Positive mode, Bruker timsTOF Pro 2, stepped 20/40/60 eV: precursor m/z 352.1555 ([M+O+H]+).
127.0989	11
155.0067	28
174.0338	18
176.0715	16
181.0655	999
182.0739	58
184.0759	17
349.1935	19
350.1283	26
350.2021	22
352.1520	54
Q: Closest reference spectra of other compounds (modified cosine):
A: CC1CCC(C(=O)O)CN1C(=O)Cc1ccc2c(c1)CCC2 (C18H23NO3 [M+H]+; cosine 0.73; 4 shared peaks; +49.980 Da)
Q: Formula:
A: C21H21NO3
Q: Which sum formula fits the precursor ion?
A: C21H22NO4+
Q: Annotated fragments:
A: 182.0739 C13H10O+, 181.0655 C13H9O+
Q: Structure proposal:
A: O=C(C1c2ccccc2Oc2ccccc21)N1CCC2(CCC2O)C1
